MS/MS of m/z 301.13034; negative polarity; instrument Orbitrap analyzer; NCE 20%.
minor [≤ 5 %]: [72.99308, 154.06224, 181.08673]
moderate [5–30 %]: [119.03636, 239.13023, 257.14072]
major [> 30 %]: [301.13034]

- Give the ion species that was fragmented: [M-H]-
- Elemental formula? C15H18N4O3
- What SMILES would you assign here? N#Cc1cncnc1N1CCC(C2CCC(C(=O)O)O2)CC1
